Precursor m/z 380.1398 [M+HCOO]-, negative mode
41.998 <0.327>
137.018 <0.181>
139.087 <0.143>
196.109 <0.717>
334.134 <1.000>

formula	C15H21N5O2S
precursor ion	C16H22N5O4S-
diagnostic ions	41.998 = cyanate
rdbe	8
smiles	CNC(=O)CN1CCC(NC(=O)c2sc3nccn3c2C)CC1
instrument	Orbitrap ID-X
collision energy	NCE 20
